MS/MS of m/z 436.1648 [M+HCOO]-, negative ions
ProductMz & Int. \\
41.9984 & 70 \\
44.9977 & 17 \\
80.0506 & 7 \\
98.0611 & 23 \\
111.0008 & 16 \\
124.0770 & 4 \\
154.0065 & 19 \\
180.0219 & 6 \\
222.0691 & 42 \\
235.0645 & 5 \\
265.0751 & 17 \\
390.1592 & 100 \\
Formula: C20H26ClN3O3
Neutral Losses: CH2O2 (formic acid from the adduct) to 390.1592
Groups: amide, lactam, benzene ring, piperidine, aryl chloride
Smiles: C1(NC(=O)C2CCCN(C(=O)c3ccc(Cl)cc3)C2)CC(=O)N(C(C)C)C1
Instrument: Orbitrap ID-X, MSn scans merged into one pseudo-MS2
Collision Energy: stepped or merged NCE 15/20/40/60
